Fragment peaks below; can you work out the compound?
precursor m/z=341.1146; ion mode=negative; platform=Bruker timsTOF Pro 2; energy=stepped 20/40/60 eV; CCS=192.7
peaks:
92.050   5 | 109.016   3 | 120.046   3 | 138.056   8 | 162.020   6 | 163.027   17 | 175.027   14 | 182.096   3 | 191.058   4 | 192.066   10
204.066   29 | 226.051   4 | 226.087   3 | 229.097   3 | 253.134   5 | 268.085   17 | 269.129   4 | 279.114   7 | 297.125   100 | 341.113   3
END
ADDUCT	[M-H]-
NEUTRAL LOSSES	CO2 (carbon dioxide) to 297.125
FORMULA	C18H18N2O5
SMILES	c1ccc(N2CCC(N(CC)C(=O)c3ccc(C(=O)O)o3)C2=O)cc1
